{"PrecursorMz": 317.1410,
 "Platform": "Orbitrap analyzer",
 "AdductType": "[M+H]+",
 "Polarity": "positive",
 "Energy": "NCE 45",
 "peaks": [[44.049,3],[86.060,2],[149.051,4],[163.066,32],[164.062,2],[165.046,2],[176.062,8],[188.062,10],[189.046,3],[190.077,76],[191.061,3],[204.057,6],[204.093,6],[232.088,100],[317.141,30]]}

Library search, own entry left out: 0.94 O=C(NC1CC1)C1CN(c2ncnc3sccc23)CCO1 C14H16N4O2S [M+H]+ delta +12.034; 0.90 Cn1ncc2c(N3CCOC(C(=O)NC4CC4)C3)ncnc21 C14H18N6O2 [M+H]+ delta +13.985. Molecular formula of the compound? C16H17FN4O2. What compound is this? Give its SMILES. O=C(NC1CC1)C1CN(c2ncnc3ccc(F)cc23)CCO1.
